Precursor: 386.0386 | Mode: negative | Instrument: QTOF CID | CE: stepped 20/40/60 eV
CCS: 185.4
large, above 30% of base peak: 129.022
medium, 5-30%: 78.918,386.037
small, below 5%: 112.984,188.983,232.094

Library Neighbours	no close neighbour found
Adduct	[M-H]-
Formula	C14H19BrClN5O
Diagnostic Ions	78.918 = bromide
Smiles	Cc1c(Br)c(C)nn1CC(=O)NCCn1nc(C)c(Cl)c1C
